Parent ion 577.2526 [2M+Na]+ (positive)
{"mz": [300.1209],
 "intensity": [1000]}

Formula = C15H19NO4
Instrument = Bruker timsTOF Pro 2
Collision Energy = 20 eV
Ccs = 230.2
